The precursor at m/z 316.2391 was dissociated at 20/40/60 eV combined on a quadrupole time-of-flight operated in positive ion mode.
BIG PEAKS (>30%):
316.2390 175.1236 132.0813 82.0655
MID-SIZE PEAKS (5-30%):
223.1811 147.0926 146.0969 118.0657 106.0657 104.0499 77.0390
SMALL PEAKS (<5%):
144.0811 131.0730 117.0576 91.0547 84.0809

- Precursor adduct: [M+H]+
- Monoisotopic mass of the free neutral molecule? 315.2311
- Annotate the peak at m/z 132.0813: C9H10N+
- Which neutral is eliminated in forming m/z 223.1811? C6H7N
- What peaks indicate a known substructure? 77.0390 = phenyl
- Which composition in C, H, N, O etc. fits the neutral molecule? C19H29N3O
- RDBE: 7
- Give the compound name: N-(cyclohexylmethyl)-2-[3-(phenylamino)pyrrolidin-1-yl]acetamide
- Resolved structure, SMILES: O=C(CN1CCC(Nc2ccccc2)C1)NCC1CCCCC1
